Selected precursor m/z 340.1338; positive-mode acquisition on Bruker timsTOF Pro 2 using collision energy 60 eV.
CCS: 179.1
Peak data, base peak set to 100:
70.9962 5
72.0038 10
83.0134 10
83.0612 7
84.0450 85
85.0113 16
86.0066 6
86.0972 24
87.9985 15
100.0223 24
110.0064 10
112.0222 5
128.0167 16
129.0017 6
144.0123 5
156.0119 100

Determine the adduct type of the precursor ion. [M+H]+
Give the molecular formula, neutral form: C15H21N3O4S
Propose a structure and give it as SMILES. s1c(CNC(=O)C2CC(=O)N(CC(C)C)C2)nc(C)c1C(=O)O
